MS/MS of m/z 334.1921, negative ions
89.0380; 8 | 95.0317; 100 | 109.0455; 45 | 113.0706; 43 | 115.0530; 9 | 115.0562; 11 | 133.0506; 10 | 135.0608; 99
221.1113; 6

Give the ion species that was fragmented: [M-H]-. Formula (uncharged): C18H26FN3O2. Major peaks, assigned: 135.0608 C9H8F-; 109.0455 C7H6F-; 95.0317 C6H4F-. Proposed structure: CC(C)NC(=O)N1CCCC1C(=O)NCCCc1cccc(F)c1. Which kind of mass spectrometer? Bruker timsTOF Pro 2. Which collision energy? 60 eV. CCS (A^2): 185.3.
